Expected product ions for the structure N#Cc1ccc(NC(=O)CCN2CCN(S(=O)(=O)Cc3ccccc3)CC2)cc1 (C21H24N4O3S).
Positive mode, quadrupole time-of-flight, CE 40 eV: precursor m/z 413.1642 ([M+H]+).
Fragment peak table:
ABUNDANT: m/z 91.055
LESS ABUNDANT: m/z 253.101; 189.139; 146.097
LOW ABUNDANCE: m/z 99.092; 97.076; 70.065
